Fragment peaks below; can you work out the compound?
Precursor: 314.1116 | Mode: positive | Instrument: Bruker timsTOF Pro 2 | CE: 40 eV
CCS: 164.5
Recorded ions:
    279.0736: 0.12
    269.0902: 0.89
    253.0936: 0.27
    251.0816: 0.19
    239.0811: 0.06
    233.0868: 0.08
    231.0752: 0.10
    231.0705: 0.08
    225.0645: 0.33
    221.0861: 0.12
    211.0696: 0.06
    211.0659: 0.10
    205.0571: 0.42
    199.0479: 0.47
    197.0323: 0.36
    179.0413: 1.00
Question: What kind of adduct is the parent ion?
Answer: [M+H]+
Question: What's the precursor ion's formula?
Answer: C14H15F3N3O2+
Question: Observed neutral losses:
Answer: CH3NO (formamide (or NH3 + CO)) to 269.0902
Question: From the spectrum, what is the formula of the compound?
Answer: C14H14F3N3O2
Question: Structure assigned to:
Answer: 1-[5-cyano-2-(trifluoromethyl)phenyl]-3-hydroxypiperidine-3-carboxamide
Question: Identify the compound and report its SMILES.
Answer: N#Cc1ccc(C(F)(F)F)c(N2CCCC(O)(C(N)=O)C2)c1
